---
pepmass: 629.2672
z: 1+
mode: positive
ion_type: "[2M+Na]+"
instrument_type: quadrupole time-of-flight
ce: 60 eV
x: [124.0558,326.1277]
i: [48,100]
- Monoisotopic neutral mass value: 303.1383
- Precursor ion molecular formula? C32H36F2N6NaO4+
- Formula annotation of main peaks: 326.1277 C16H18FN3NaO2+, 124.0558 C7H7FN+
- Ion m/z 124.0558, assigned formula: C7H7FN+
- Which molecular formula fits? C16H18FN3O2
- Degrees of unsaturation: 9
- Please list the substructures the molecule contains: amide; benzene ring; aryl fluoride
- Annotation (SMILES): Cc1nc(C(NC(=O)C2CCCC2)c2ccccc2F)no1
